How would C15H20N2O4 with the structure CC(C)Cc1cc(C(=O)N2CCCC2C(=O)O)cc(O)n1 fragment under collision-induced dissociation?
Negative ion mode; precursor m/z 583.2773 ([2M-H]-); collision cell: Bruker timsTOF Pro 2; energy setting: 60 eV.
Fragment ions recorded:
150.0923 (int. 999) 191.1190 (int. 213) 219.1504 (int. 318) 245.1293 (int. 66)
247.1456 (int. 998) 291.1350 (int. 177)
